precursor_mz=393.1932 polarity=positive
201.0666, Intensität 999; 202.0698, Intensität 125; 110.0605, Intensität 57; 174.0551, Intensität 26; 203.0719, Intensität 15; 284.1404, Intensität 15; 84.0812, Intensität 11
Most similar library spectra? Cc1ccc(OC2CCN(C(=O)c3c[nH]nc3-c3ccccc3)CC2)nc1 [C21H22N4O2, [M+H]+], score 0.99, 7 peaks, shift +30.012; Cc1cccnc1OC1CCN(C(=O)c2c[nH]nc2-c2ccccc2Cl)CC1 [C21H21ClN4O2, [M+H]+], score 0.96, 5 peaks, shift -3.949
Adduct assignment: [M+H]+
What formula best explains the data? C22H24N4O3
Can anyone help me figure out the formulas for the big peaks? 201.0666 C11H9N2O2+; 110.0605 C6H8NO+
Compound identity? 2-({1-[3-(4-methoxyphenyl)-1H-pyrazole-4-carbonyl]piperidin-4-yl}oxy)-5-methylpyridine
Inferred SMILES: COc1ccc(-c2n[nH]cc2C(=O)N2CCC(Oc3ccc(C)cn3)CC2)cc1
Which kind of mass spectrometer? Bruker timsTOF Pro 2
Energy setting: 40 eV
Collision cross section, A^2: 187.4
